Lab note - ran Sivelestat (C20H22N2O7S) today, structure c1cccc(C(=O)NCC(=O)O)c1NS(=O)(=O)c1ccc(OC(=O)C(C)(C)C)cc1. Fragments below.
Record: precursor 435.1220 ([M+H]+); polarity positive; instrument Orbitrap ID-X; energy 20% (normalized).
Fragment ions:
strong (>30%): 57.0698 360.0896
medium (5-30%): 120.0443 177.0658 194.0687 276.0324
weak (<5%): 149.0709 378.0994 389.1157
